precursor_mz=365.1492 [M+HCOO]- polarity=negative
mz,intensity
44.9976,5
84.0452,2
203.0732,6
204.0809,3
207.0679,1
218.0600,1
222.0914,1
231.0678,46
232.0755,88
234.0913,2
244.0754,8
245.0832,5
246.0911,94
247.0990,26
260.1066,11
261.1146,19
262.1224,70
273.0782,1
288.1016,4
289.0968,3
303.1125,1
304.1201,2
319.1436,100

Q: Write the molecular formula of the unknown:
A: C20H20N2O2
Q: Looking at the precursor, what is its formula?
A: C21H21N2O4-
Q: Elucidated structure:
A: COc1cccc(-c2[nH]c3ccccc3c2C2CCC(=O)N2C)c1
Q: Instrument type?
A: Orbitrap ID-X, MSn scans merged into one pseudo-MS2
Q: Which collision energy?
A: merged NCE 15/20/40/60
